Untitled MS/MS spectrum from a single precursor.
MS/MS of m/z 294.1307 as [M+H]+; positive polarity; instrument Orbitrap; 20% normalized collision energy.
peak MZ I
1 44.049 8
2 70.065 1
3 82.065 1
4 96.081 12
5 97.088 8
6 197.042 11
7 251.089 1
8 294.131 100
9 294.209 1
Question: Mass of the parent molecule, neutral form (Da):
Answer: 293.1238
Question: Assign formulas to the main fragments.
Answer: 197.042 C13H9S+; 97.088 C6H11N+; 96.081 C6H10N+; 44.049 C2H6N+
Question: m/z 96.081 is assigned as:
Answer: C6H10N+
Question: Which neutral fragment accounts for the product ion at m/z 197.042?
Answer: C6H11N
Question: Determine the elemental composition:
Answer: C19H19NS
Question: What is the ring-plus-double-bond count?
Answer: 11
Question: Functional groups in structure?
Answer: tertiary amine, benzene ring
Question: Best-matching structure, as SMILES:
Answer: c12ccccc1Sc1ccccc1C2=C1CCN(C)CC1
Question: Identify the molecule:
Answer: pimethixene
